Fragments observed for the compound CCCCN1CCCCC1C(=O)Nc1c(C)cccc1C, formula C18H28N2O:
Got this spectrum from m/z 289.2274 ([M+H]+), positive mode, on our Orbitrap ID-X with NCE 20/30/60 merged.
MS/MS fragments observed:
56.0493  2 C3H6N+
84.0805  14 C5H10N+
98.0961  13 C6H12N+
140.1431  100 C9H18N+
289.2276  25 C18H29N2O+
